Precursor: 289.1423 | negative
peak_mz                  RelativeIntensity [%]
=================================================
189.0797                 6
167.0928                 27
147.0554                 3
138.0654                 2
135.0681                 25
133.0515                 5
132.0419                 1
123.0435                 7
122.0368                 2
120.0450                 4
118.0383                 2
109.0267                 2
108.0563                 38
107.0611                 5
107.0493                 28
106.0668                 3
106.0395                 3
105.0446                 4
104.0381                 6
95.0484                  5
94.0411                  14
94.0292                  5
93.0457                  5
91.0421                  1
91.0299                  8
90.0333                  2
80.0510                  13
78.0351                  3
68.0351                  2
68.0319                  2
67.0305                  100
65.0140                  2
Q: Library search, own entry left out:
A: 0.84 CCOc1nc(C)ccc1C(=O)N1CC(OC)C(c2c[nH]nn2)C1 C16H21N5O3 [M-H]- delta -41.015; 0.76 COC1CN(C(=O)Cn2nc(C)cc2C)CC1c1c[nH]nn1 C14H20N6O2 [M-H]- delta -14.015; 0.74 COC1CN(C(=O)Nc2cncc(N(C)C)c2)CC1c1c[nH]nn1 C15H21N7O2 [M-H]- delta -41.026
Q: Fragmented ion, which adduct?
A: [M-H]-
Q: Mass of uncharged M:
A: 290.1491
Q: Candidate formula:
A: C13H18N6O2
Q: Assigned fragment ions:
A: 167.0928 C7H11N4O-, 135.0681 C6H7N4-, 108.0563 C5H6N3-, 94.0411 C4H4N3-, 67.0305 C3H3N2-
Q: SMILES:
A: COC1CN(C(=O)CCn2cccn2)CC1c1c[nH]nn1
Q: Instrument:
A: Bruker timsTOF Pro 2
Q: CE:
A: 60 eV
Q: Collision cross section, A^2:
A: 168.3
